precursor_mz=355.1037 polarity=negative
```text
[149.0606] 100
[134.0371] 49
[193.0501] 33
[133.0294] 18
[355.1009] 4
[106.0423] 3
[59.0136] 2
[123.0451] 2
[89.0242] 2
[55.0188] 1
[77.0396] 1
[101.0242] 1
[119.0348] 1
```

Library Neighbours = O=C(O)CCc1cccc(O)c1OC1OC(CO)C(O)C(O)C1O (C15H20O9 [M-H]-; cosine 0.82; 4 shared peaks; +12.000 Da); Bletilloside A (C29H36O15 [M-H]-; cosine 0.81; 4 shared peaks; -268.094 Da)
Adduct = [M-H]-
Neutral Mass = 356.1107
Candidate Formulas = C16H20O9 (+0.7 ppm), C14H20ClF3N2O3 (-1.3 ppm), C15H18F2N4O2S (-2.5 ppm), C7H17ClF4N8O2 (+3.0 ppm), C14H26Cl2N2O2S (+5.0 ppm); 52 CHNOPSFCl formulas within 5 ppm
Formula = C16H20O9
Fragments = 193.0501 C10H9O4-; 149.0606 C9H9O2-; 134.0371 C8H6O2-; 133.0294 C8H5O2-; 106.0423 C7H6O-
Rdbe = 7
Class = Organooxygen compounds / Carbohydrates and carbohydrate conjugates
Smiles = COc1ccc(C=CC(=O)O)c(OC2OC(CO)C(O)C(O)C2O)c1
Name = 2-beta-D-Glucopyranosyloxy-4-methoxy-cis-cinnamic acid
Main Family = Asteraceae
Instrument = Orbitrap ID-X, MSn scans merged into one pseudo-MS2
Collision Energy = merged NCE 15/20/40/60
